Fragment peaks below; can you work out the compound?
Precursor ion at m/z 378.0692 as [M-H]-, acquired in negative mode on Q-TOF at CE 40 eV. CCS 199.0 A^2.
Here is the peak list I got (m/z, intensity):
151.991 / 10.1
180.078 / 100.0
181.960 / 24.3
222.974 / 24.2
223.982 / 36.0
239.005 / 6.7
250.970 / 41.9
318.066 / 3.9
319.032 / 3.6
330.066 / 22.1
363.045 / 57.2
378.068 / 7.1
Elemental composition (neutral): C17H18ClN3O3S
Give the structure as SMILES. C(=O)(Nc1nc(-c2ccc(OC)c(Cl)c2)cs1)C1CC(=O)N(CC)C1
